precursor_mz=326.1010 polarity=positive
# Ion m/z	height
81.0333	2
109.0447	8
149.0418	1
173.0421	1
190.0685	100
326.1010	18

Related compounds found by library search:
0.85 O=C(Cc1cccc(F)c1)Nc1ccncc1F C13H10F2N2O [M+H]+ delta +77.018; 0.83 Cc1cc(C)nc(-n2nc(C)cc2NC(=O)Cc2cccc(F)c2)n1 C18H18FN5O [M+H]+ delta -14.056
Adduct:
[M+H-H2O]+
Monoisotopic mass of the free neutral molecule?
343.1042
Formula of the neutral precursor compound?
C19H18FNO2S
Are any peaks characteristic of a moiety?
109.0447 = fluorobenzyl
What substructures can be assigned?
amide, alcohol, benzene ring, thiophene, aryl fluoride
Assigned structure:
CC(O)(CNC(=O)Cc1ccc(F)cc1)c1cc2ccccc2s1
Instrument:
Orbitrap ID-X
Energy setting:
NCE 20
